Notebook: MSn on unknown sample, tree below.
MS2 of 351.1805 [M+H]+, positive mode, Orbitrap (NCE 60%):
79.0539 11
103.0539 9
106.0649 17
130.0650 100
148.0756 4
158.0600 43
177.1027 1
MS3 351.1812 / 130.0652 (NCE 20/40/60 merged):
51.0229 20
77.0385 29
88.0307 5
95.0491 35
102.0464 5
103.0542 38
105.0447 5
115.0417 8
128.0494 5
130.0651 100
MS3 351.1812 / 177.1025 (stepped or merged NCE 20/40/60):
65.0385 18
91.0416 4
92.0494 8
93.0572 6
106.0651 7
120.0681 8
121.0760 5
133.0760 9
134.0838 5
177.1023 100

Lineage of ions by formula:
C20H23N4O2+, minus C11H15N3O2 gives C9H8N+
C20H23N4O2+, minus C10H10N2O gives C10H13N2O+
Question: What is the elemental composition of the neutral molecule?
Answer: C20H22N4O2
Question: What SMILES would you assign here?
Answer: Cc1cc2ccc(C(=O)NCc3cccc(N4CCOCC4)n3)cn2c1
